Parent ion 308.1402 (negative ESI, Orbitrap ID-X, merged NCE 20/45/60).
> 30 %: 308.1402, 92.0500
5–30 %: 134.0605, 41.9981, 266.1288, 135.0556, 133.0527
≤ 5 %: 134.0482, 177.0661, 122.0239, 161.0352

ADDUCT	[M-H]-
NEUTRAL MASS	309.1477
NEUTRAL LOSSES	C2H2O (ketene) to 266.1288
FORMULA	C18H19N3O2
RDBE	11
SMILES	CC(=O)Nc1ccc(C(=O)NCc2ccc(C3CC3)nc2)cc1
